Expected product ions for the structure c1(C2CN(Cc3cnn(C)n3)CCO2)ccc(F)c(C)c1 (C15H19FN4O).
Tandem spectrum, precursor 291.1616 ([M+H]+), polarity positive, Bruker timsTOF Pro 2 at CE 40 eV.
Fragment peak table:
+++ >30% at m/z 96.056 [C4H6N3+] 164.088 [C10H11FN+].
++ 5-30% at m/z 149.064 [C9H8FN+] 162.072 [C10H9FN+] 195.106.
+ <5% at m/z 69.045 137.077 [C9H10F+] 147.061 [C10H8F+] 148.056 [C9H7FN+] 151.080 [C9H10FN+].
CCS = 171.9
